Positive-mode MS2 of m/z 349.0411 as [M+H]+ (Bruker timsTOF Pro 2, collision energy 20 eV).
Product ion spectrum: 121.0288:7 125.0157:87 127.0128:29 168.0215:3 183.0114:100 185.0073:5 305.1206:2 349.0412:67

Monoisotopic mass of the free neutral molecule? 348.0335. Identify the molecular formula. C16H13ClN2O3S. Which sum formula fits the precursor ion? C16H14ClN2O3S+. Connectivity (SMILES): CS(=O)(=O)c1ccc(-c2nc(Cc3ccccc3Cl)no2)cc1.
